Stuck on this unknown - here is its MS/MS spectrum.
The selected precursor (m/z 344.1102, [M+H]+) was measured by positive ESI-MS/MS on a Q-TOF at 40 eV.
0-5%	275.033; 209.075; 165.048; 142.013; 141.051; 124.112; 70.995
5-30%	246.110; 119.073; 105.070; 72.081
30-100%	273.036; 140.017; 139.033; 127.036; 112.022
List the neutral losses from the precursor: C4H9N (pyrrolidine) to 273.036. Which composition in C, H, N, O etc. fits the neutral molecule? C14H21N3O3S2. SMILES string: Cc1nc(C)c(C(=O)NC2CS(=O)(=O)CC2N2CCCC2)s1.
